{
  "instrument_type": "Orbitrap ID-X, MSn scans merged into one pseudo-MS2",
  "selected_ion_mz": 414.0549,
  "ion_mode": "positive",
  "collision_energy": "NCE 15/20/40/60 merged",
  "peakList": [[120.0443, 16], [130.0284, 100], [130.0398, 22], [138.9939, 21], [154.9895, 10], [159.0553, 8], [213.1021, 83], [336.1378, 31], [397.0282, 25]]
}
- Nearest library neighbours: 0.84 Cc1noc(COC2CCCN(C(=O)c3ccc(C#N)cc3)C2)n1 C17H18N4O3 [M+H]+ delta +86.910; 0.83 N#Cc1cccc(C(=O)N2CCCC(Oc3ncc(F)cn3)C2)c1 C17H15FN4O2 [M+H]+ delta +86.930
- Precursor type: [M+NH4]+
- Candidate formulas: C11H19ClFO8PS (0.0 ppm), C14H16Cl2FN2O4P (+0.5 ppm), C13H17ClN2O6S2 (-1.5 ppm), C13H15Cl2FN4O3S (-3.8 ppm); 120 CHNOPSFCl formulas within 5 ppm
- Molecular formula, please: C13H17ClN2O6S2
- Give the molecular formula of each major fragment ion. 397.0282 C13H18ClN2O6S2+, 154.9895 C7H4ClO2+, 138.9939 C7H4ClO+
- Structure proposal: O=C(O)c1cc(Cl)cc(S(=O)(=O)N2CCCN(S(C)(=O)=O)CC2)c1
